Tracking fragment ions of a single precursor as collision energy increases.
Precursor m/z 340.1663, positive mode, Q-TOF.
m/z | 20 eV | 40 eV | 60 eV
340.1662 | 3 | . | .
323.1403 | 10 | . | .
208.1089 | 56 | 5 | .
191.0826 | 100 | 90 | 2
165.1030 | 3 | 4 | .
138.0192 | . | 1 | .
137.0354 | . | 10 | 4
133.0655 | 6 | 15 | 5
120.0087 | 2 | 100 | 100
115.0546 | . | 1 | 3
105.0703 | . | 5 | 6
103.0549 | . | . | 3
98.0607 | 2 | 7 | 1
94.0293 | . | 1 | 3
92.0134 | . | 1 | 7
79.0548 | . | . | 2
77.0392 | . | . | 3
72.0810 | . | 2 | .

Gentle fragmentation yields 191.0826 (C10H11N2O2+) as the main ion, while stronger fragmentation makes 120.0087 (C6H2NO2+) the main ion.
Q: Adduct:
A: [M+H]+
Q: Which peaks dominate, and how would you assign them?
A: 208.1089 C10H14N3O2+; 191.0826 C10H11N2O2+; 137.0354 C6H5N2O2+; 133.0655 C9H9O+; 120.0087 C6H2NO2+
Q: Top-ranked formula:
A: C19H21N3O3
Q: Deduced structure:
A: O=C(NC1c2ccccc2CC1O)c1c[nH]c(C(=O)N2CCCC2)c1
